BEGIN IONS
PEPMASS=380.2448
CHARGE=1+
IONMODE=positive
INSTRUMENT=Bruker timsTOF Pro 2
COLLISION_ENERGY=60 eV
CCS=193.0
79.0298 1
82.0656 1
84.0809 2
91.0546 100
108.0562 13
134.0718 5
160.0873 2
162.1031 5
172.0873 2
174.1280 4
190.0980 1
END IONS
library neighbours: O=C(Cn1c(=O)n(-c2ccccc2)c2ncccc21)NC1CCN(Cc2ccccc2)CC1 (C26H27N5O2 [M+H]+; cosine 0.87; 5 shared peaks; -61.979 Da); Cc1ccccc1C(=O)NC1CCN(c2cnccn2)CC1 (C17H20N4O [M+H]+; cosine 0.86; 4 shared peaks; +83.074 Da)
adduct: [M+H]+
formula: C22H29N5O
precursor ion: C22H30N5O+
rdbe: 11
smiles: O=C(NC1CCCN(Cc2ccccc2)C1)C1CCN(c2cnccn2)CC1
